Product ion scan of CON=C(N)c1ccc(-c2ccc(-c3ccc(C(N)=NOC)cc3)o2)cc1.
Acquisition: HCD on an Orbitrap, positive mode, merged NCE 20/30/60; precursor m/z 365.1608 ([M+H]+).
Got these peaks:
334.143 (rel. 100)(C19H18N4O2+) 365.161 (rel. 32)(C20H21N4O3+)
303.125 (rel. 20)(C18H15N4O+) 261.103 (rel. 19)(C17H13N2O+)
286.098 (rel. 18)(C18H12N3O+) 287.106 (rel. 15)
244.076 (rel. 13)(C17H10NO+) 216.081 (rel. 12)
